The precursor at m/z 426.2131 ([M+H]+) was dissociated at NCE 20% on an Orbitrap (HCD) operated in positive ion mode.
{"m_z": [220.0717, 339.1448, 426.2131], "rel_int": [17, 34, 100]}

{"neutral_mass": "425.2063", "candidate_formulas": "C22H27N5O4 (-1.1 ppm), C12H31ClF3N9S (-1.3 ppm), C14H32Cl2F3N7 (+2.3 ppm), C19H33F2NO5S (+2.5 ppm); 47 CHNOPSFCl formulas within 5 ppm", "formula": "C22H27N5O4", "fragments": "339.1448 C18H19N4O3+, 220.0717 C10H10N3O3+", "smiles": "Cn1c(=O)c2cc(C(=O)Nc3ccc(CCN4CCOCC4)cc3)n(C)c2n(C)c1=O"}
